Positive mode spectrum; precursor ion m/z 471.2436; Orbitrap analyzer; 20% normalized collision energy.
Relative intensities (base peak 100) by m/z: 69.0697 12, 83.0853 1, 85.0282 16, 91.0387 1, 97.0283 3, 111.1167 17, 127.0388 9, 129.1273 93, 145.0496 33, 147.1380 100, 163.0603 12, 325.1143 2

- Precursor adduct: [M+H]+
- What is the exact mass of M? 470.2363
- Elemental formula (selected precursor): C20H39O12+
- Peak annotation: 163.0603 C6H11O5+, 147.1380 C8H19O2+, 145.0496 C6H9O4+, 129.1273 C8H17O+, 127.0388 C6H7O3+, 111.1167 C8H15+, 85.0282 C4H5O2+, 69.0697 C5H9+
- What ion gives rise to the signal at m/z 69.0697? C5H9+
- Neutral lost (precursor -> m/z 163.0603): C14H28O7
- Which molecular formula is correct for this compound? C20H38O12
- Determine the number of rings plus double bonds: 2
- What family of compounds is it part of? Lipids and lipid-like molecules > Fatty Acyls > Fatty acyl glycosides
- Structural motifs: alcohol, glycoside
- What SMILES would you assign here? CC(C)CCC(O)CCOC1OC(CO)C(O)C(O)C1OC1OC(CO)C(O)C(O)C1O
